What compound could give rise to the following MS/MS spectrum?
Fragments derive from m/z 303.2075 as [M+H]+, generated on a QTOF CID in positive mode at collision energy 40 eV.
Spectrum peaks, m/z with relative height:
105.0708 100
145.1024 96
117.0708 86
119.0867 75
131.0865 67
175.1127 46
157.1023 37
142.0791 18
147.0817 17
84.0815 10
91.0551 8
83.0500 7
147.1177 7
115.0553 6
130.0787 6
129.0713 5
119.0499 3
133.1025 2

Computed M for [M+H]+: 303.2075 - 1.0073 = 302.2002
Against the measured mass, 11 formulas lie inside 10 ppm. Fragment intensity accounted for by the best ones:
C11H26N8S +0.4 ppm, 34%
C18H26N2O2 +2.6 ppm, 100%
C8H24F2N8O2 +4.0 ppm, 21%
C11H23FN8O +7.7 ppm, 53%
C13H24F2N6 -9.4 ppm, 44%
Final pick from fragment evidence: C18H26N2O2, at +2.6 ppm, RDBE 7.
Product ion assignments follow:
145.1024 C11H13+, loss of C7H14N2O2
131.0865 C10H11+, loss of C8H16N2O2
119.0867 C9H11+, loss of C9H16N2O2
117.0708 C9H9+, loss of C9H18N2O2
105.0708 C8H9+, loss of C10H18N2O2
The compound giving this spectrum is 1-[4-(4-methylphenyl)oxane-4-carbonyl]piperidin-3-amine, C18H26N2O2, SMILES Cc1ccc(C2(C(=O)N3CCCC(N)C3)CCOCC2)cc1.
